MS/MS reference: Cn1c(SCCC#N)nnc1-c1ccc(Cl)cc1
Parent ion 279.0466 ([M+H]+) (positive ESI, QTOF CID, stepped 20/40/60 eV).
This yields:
mz,I %
279.0476,12
226.0211,100
192.0330,4
167.0377,9
153.0226,4
152.0269,6
138.0107,6
111.0001,10
Collision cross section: 160.2
